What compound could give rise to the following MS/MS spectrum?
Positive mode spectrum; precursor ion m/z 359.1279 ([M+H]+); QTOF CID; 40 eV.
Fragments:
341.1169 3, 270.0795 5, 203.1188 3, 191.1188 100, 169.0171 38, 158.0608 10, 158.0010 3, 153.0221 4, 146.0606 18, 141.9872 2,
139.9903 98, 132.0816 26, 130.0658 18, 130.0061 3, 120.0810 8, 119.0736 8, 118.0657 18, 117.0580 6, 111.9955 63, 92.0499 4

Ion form [M+H]+; neutral M computed as 359.1279 - 1.0073 = 358.1206.
formula_candidates=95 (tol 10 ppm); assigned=C18H19ClN4O2; error=+2.7 ppm; rdbe=11
Explaining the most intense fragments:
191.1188 C11H15N2O+, loss of C7H5ClN2O
169.0171 C7H6ClN2O+, loss of C11H14N2O
139.9903 C6H3ClNO+, loss of C12H17N3O
132.0816 C9H10N+, loss of C9H10ClN3O2
111.9955 C5H3ClN+, loss of C13H17N3O2
Pretty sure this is CCN1C(=O)CC(CNC(=O)c2ccc(Cl)cn2)C1c1cccnc1 - formula checks out as C18H19ClN4O2.
Chiral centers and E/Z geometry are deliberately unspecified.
